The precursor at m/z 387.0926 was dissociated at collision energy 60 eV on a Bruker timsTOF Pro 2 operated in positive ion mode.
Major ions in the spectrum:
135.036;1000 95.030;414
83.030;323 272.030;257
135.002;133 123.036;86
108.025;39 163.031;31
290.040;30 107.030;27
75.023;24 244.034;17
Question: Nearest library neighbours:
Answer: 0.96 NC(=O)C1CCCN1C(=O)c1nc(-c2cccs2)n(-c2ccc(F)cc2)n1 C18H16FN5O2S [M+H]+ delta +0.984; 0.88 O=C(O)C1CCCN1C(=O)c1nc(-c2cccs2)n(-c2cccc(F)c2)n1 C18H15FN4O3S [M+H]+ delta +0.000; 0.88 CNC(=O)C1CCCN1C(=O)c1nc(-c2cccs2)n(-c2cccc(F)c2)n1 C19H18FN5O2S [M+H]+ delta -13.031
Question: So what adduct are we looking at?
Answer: [M+H]+
Question: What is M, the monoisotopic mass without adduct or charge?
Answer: 386.0849
Question: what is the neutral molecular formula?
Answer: C18H15FN4O3S
Question: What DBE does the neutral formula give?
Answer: 13
Question: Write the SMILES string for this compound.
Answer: O=C(O)C1CCCN1C(=O)c1nc(-c2cccs2)n(-c2ccc(F)cc2)n1
Question: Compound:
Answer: 1-[1-(4-fluorophenyl)-5-(thiophen-2-yl)-1H-1,2,4-triazole-3-carbonyl]pyrrolidine-2-carboxylic acid
